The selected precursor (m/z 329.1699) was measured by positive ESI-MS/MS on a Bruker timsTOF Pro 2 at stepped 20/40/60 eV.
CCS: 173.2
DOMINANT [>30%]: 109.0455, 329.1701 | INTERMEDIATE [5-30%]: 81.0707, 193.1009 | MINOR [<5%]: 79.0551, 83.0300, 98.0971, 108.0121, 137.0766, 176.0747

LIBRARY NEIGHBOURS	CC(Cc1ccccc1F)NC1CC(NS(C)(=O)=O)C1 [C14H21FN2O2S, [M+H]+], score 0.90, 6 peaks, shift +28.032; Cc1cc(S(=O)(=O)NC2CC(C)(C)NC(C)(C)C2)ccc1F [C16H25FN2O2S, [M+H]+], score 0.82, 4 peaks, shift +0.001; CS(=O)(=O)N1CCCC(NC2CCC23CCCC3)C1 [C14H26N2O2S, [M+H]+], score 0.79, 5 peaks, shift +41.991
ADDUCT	[M+H]+
FORMULA	C16H25FN2O2S
DIAGNOSTIC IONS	109.0455 = fluorobenzyl
SMILES	CC(Cc1ccccc1F)NCC1CCCC1NS(C)(=O)=O
